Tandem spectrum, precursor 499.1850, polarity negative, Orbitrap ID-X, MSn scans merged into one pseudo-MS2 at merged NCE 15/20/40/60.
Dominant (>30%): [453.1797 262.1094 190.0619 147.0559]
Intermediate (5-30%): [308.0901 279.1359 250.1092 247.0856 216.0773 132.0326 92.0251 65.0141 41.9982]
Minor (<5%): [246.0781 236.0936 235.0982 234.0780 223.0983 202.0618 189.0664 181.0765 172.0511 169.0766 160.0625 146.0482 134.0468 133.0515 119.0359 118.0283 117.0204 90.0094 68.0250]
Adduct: [M+HCOO]-
Candidate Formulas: C26H25F3N2O2 (0.0 ppm), C24H22N8O2 (+0.5 ppm), C16H32F2O12 (+1.4 ppm), C14H29F3N4O9 (-4.1 ppm), C12H32ClFN8O5S (-4.6 ppm); 111 CHNOPSFCl formulas within 5 ppm
Formula: C24H22N8O2
Diagnostic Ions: 41.9982 = cyanate
Smiles: Cn1c(=O)[nH]c2ccc(C(=O)NCCC3CN(c4ncnc5[nH]ncc45)c4ccccc43)cc21
